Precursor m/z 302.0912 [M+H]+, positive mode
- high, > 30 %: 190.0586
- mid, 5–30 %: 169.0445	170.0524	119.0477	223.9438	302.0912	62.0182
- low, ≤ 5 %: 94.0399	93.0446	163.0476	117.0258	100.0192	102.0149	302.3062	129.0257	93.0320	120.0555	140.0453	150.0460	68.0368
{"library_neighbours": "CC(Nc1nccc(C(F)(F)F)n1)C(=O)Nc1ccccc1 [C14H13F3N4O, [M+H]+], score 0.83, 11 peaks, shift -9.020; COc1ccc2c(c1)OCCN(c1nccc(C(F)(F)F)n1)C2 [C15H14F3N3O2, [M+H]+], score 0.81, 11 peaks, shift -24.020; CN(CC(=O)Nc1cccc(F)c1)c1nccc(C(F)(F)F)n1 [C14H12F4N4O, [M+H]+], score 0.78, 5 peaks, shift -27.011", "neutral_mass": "301.0838", "candidate_formulas": "C13H11F4N3O (+0.3 ppm), C9H17ClFN3O5 (-0.5 ppm), C10H15N5O4S (-1.8 ppm), C12H16ClN3O4 (+3.3 ppm); 25 CHNOPSFCl formulas within 5 ppm", "formula": "C13H11F4N3O", "smiles": "Fc1ccc(OCCNc2nccc(C(F)(F)F)n2)cc1", "instrument": "Orbitrap ID-X, MSn scans merged into one pseudo-MS2", "collision_energy": "merged NCE 20/30/40/60"}
